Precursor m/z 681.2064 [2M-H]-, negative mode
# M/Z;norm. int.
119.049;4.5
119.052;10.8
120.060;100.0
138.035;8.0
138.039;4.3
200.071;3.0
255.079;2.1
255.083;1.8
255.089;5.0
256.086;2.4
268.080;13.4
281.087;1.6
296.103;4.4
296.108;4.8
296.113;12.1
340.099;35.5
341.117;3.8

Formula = C19H16FNO4
Fragments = 340.099 C19H15FNO4-; 138.035 C10H4N-; 119.049 C8H7O-
Groups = carboxylic acid, benzene ring, aryl fluoride
Smiles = O=C(O)CCc1ccc(OCc2coc(-c3cccc(F)c3)n2)cc1
Instrument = Bruker timsTOF Pro 2
Collision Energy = 60 eV
Ccs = 241.4
